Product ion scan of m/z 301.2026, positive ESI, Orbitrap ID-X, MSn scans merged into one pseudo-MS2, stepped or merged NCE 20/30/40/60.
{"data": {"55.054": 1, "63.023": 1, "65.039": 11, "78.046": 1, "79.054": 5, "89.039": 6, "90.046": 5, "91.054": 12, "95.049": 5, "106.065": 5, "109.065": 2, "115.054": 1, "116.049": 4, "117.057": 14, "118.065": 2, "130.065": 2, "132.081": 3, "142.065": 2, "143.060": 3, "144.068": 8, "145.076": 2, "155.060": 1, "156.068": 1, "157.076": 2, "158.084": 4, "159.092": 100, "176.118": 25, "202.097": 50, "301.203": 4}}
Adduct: [M+H]+
Formula: C17H24N4O
Smiles: Cc1ccc2c(c1)nc(CNC(=O)NCC1CCCC1)n2C
